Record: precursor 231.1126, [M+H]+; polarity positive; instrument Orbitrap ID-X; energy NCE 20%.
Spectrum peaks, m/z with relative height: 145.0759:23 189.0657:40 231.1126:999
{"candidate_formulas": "C13H14N2O2 (-0.9 ppm), C8H14F4N2O (+4.8 ppm), C8H17F3N2S (-4.9 ppm); 7 CHNOPSFCl formulas within 5 ppm", "formula": "C13H14N2O2", "fragments": "189.0657 C10H9N2O2+", "neutral_losses": "C3H6 (propene) to 189.0657", "smiles": "CC(C)c1c(C(=O)O)cnn1-c1ccccc1"}
